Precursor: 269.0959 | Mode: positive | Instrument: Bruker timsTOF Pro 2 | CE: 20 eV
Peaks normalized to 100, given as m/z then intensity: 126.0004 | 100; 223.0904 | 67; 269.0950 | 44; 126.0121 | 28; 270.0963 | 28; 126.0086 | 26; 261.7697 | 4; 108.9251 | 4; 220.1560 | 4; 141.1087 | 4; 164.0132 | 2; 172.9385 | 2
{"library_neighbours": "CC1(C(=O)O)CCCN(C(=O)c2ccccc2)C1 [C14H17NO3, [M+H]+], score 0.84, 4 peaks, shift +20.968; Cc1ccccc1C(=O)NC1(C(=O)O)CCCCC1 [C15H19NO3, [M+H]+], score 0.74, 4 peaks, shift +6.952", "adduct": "[M+H]+", "neutral_mass": "268.0882", "candidate_formulas": "C20H12O (-0.7 ppm), C12H16N2O3S (+1.7 ppm), C15H12F4 (+4.1 ppm), C11H21ClO3S (-5.1 ppm), C14H14F2O3 (-9.2 ppm); 28 CHNOPSFCl formulas within 10 ppm", "formula": "C12H16N2O3S", "precursor_ion": "C12H17N2O3S+", "fragments": "223.0904 C11H15N2OS+, 126.0004 C5H4NOS+", "smiles": "Cc1nscc1C(=O)N1CCC(C)(C(=O)O)CC1"}
